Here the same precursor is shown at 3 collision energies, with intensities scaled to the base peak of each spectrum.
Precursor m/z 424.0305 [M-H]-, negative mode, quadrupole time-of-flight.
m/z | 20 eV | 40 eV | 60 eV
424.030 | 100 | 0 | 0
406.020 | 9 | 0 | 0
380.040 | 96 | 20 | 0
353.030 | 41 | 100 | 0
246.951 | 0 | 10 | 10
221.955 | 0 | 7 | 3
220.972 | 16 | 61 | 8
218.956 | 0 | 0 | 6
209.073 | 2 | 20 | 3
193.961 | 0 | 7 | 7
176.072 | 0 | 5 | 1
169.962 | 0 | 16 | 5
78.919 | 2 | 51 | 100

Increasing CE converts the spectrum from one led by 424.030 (C20H15BrN3O3-) to one led by 78.919 (Br-).
Which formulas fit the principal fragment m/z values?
380.040 C19H15BrN3O-, 353.030 C18H14BrN2O-, 246.951 C10H4BrN2O-, 220.972 C9H6BrN2-, 209.073 C13H9N2O-, 78.919 Br-
Molecular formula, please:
C20H16BrN3O3
What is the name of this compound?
2-[1-(4-bromophenyl)-1H-pyrazole-4-carbonyl]-1,2,3,4-tetrahydroisoquinoline-3-carboxylic acid
Structure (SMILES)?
O=C(O)C1Cc2ccccc2CN1C(=O)c1cnn(-c2ccc(Br)cc2)c1
